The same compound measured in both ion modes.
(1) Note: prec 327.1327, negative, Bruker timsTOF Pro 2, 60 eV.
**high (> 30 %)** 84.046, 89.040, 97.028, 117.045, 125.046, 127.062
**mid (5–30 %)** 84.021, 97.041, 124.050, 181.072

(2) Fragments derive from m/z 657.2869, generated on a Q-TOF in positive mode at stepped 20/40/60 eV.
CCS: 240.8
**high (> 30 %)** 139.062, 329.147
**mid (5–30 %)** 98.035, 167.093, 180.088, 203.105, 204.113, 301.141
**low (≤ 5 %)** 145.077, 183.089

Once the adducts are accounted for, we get 328.1400 from 327.1327 as [M-H]-; 328.1398 from 657.2869 as [2M+H]+.
formula	C14H16N8O2
fragments	from the [M-H]- precursor, 181.072 C7H9N4O2-; 127.062 C4H7N4O-; 125.046 C4H5N4O-; 84.046 C4H6NO-; 84.021 C2H2N3O-
smiles	CC(C(=O)N(C)Cc1n[nH]c(=O)[nH]1)n1nnc(-c2ccccc2)n1
